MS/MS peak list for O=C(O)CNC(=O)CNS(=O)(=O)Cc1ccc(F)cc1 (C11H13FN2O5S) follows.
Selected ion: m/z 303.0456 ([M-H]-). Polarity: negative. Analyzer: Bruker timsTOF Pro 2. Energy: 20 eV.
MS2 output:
(173.008 1.00) [C7H6FO2S-]
(129.031 0.39) [C4H5N2O3-]
(131.047 0.37) [C4H7N2O3-]
(303.046 0.19) [C11H12FN2O5S-]
(63.963 0.05) [O2S-]
(85.040 0.03) [C3H5N2O-]
(259.056 0.03) [C10H12FN2O3S-]
Ion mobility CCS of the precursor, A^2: 162.3
